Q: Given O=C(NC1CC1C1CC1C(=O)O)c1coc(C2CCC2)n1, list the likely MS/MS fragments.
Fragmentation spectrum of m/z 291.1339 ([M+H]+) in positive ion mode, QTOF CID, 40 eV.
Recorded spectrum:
150.056; 999 "C8H8NO2+"
147.080; 150
77.039; 149 "C6H5+"
146.072; 147
67.055; 128 "C5H7+"
94.065; 121 "C6H8N+"
122.023; 108 "C6H4NO2+"
122.060; 94 "C7H8NO+"
147.076; 81
107.050; 77 "C7H7O+"
79.053; 69 "C6H7+"
119.058; 67
83.048; 64 "C5H7O+"
174.080; 53 "C10H10N2O+"
145.075; 52 "C9H9N2+"
135.046; 46
82.040; 40 "C5H6O+"
122.056; 39
148.088; 39
